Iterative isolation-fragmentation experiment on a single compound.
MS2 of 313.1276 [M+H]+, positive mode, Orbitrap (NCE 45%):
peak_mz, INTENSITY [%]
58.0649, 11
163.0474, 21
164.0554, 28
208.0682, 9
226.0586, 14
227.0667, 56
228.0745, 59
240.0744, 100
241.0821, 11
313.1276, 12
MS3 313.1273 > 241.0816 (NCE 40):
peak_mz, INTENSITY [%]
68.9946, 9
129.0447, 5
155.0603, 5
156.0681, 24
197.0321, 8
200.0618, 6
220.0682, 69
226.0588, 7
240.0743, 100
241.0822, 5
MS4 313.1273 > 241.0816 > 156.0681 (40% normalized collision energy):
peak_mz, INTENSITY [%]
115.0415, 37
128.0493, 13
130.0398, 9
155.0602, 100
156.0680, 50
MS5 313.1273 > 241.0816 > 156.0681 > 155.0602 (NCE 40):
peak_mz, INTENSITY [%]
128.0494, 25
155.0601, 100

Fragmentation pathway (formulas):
C14H16F3N4O+ -(C3H6NO)-> C11H10F3N3+ -(CH2F3N)-> C10H8N2+ -(H)-> C10H7N2+
- What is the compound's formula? C14H15F3N4O
- SMILES: CCNC(=O)CN(C)c1nc(C(F)(F)F)nc2ccccc12
